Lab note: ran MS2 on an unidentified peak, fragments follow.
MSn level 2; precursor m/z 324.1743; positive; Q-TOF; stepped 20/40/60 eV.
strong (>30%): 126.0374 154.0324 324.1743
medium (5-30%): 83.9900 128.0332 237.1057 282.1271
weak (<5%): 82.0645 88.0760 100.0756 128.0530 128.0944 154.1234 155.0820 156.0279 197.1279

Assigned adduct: [M+H]+. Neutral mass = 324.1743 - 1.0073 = 323.1670 Da.
Within 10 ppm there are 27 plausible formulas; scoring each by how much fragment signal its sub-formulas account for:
C16H25N3O2S +0.9 ppm, 93%
C13H26FN3O3S -2.7 ppm, 51%
C11H26ClN7S +3.5 ppm, 51%
C9H22FN9OS +5.6 ppm, 91%
Candidate C16H25N3O2S preferred (+0.9 ppm, RDBE 6); candidates such as C9H22FN9OS achieve the same coverage only with more heteroatom kinds.
Breaking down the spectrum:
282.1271 C13H20N3O2S+, loss of propene (C3H6)
237.1057 C12H17N2OS+, loss of morpholine (C4H9NO)
154.0324 C7H8NOS+, loss of C9H18N2O
126.0374 C6H8NS+, loss of C10H18N2O2
83.9900 C3H2NS+, loss of C13H24N2O2
Identified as CCCc1ncc(C(=O)N2CC(C)C(N3CCOCC3)C2)s1 (molecular formula C16H25N3O2S).
